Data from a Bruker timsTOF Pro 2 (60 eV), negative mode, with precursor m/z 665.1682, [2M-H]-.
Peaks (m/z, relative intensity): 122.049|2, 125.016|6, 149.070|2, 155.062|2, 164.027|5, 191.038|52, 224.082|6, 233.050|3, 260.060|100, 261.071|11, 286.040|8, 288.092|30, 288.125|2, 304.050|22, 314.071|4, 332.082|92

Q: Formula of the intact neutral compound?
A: C16H16ClN3O3
Q: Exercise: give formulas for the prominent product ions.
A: 304.050 C14H11ClN3O3-, 288.092 C15H15ClN3O-, 286.040 C14H9ClN3O2-, 260.060 C13H11ClN3O-, 191.038 C10H8ClN2-
Q: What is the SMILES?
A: O=C(NC1(C(=O)O)CCC1)c1cnn(Cc2ccccc2Cl)c1
